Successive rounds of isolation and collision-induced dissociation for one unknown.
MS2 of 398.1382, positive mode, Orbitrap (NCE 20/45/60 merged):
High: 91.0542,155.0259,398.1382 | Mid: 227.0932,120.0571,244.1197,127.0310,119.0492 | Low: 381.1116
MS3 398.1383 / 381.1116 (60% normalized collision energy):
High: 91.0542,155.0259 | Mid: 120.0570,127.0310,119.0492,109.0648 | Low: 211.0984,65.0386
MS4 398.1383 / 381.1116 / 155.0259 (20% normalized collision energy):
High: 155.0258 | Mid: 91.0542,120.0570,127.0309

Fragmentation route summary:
C20H21ClN5O2+, minus H3N gives C20H18ClN4O2+, minus C12H10N4O gives C8H8ClO+
Adduct	[M+H]+
Formula	C20H20ClN5O2
Smiles	NC(=O)c1cnc(NCCc2ccc(O)c(Cl)c2)nc1NCc1ccccc1
